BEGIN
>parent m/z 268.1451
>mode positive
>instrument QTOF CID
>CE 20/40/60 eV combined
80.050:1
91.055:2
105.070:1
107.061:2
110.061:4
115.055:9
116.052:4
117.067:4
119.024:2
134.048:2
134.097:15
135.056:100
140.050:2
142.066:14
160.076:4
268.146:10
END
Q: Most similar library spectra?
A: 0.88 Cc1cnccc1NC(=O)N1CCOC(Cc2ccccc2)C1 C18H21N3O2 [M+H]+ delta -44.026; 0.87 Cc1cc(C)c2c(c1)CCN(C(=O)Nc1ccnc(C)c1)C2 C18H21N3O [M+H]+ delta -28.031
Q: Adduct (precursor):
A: [M+H]+
Q: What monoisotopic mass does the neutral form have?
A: 267.1372
Q: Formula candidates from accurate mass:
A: C16H17N3O (+2.5 ppm), C14H22NO2P (-3.7 ppm), C15H22ClNO (-4.4 ppm), C11H23FNO3P (-8.0 ppm), C9H14FN9 (+8.2 ppm); 11 CHNOPSFCl formulas within 10 ppm
Q: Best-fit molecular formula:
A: C16H17N3O
Q: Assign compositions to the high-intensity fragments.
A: 160.076 C10H10NO+; 142.066 C10H8N+; 135.056 C7H7N2O+; 134.097 C9H12N+; 115.055 C9H7+
Q: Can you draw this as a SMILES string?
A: Cc1cnccc1NC(=O)N1CCc2ccccc2C1
